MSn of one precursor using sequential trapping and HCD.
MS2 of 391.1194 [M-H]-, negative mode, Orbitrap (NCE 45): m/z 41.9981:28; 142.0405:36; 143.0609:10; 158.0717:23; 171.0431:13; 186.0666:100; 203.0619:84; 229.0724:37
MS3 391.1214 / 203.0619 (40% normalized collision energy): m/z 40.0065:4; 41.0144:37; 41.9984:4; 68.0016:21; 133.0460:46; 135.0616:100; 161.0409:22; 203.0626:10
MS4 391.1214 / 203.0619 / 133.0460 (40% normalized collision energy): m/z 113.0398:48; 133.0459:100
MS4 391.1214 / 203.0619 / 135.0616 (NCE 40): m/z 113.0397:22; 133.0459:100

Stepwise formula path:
C21H16FN4O3-, minus C7H9FN2O3 gives C14H7N2-
Q: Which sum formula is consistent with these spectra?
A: C21H17FN4O3
Q: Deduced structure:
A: CC1(c2cccc(-c3noc(C4CC4c4ccc(F)cc4)n3)c2)NC(=O)NC1=O
